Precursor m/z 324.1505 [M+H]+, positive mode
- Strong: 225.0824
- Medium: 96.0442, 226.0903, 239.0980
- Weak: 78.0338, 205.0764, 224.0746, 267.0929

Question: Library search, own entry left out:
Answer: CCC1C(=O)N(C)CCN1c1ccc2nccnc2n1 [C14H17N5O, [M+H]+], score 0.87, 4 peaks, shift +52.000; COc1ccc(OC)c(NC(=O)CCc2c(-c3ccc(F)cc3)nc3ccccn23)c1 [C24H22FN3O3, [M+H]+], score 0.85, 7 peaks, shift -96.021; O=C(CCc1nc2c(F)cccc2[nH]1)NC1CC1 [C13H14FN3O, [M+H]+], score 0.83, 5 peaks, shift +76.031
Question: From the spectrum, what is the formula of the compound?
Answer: C19H18FN3O
Question: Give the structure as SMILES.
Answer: O=C(CCc1c(-c2ccc(F)cc2)nc2ccccn12)NC1CC1
Question: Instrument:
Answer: Orbitrap ID-X
Question: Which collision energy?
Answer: 60% (normalized)
